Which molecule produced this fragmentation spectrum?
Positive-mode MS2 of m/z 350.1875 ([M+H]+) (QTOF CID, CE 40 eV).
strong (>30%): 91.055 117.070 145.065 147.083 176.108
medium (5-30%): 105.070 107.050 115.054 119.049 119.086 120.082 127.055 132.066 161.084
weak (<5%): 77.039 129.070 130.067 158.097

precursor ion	C21H24N3O2+
formula	C21H23N3O2
rdbe	12
groups	secondary amine, benzene ring
smiles	C1CC(NCc2nc(Cc3ccccc3C)no2)COc2ccccc21
name	N-({3-[(2-methylphenyl)methyl]-1,2,4-oxadiazol-5-yl}methyl)-2,3,4,5-tetrahydro-1-benzoxepin-3-amine
